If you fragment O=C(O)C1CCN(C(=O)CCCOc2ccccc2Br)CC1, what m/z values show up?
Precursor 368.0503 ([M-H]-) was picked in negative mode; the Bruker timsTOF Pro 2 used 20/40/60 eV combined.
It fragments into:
78.9194	35
128.0719	22
170.9454	100
196.0985	55
368.0506	99
Ion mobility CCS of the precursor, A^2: 181.0
